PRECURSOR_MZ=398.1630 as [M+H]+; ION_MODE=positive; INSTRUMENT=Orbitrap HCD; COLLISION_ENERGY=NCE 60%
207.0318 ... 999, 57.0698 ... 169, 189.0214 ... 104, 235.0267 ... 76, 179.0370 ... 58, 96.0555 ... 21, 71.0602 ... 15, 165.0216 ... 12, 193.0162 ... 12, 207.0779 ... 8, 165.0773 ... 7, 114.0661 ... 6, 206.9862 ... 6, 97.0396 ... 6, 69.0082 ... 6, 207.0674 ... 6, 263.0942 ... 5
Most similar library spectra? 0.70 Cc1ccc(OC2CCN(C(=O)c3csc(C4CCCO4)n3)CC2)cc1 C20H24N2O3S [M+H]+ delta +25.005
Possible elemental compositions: C22H24ClN3O2 (0.0 ppm), C15H23F4N5OS (-0.6 ppm), C17H21F2N5O4 (-1.1 ppm); 52 CHNOPSFCl formulas within 5 ppm
Which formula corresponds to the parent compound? C22H24ClN3O2
Which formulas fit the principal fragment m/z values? 235.0267 C11H8ClN2O2+; 207.0318 C10H8ClN2O+; 189.0214 C10H6ClN2+; 179.0370 C9H8ClN2+; 57.0698 C4H9+
What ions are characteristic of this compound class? 57.0698 = butyl cation
Structure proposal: Cc1cccc(NC(=O)CCc2nc3cc(Cl)ccc3n(CC(C)C)c2=O)c1
